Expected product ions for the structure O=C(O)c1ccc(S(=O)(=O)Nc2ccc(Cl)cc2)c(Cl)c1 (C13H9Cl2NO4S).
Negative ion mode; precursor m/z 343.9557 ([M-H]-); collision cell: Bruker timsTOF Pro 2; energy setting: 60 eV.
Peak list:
75.0240:21 89.0267:17 90.0348:21 123.9951:42 125.0034:83 126.0104:73 126.9952:28 164.0503:100
Ion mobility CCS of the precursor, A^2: 170.5
